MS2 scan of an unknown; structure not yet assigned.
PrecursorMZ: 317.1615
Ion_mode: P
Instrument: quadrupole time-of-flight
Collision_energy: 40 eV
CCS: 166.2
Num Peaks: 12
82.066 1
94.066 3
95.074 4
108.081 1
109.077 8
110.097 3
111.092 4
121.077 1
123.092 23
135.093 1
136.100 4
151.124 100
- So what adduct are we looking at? [M+H]+
- Predicted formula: C16H20N4O3
- Structure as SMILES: Cc1nn(C)c(C)c1CC(C)NC(=O)c1cccc(C(=O)O)n1
